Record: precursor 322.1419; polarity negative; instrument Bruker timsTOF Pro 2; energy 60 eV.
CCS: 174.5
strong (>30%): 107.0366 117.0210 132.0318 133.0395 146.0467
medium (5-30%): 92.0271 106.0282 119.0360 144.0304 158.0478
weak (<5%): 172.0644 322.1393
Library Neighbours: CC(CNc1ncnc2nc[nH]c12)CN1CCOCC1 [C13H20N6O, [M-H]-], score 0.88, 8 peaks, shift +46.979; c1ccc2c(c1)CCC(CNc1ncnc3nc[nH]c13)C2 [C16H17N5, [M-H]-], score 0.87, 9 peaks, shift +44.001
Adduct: [M-H]-
Candidate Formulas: C16H17N7O (-0.9 ppm), C10H22ClF4N5 (-2.5 ppm), C13H23F2N3O2S (+3.9 ppm); 34 CHNOPSFCl formulas within 10 ppm
Formula: C16H17N7O
Fragments: 133.0395 C7H5N2O-; 132.0318 C5H2N5-; 117.0210 C5HN4-
Rdbe: 12
Smiles: c1nc(NCC2CC(=O)N(C)C2c2cccnc2)c2[nH]cnc2n1
